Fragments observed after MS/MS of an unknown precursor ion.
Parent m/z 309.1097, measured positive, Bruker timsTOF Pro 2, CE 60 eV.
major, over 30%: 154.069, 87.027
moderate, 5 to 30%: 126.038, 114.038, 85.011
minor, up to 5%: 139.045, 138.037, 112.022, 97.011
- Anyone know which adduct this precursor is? [M+H]+
- Which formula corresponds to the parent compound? C15H20N2OS2
- Propose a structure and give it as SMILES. Cc1nc(C(C)(C)NC(=O)CCc2ccsc2)sc1C
- Common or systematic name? N-[2-(4,5-dimethyl-1,3-thiazol-2-yl)propan-2-yl]-3-(thiophen-3-yl)propanamide
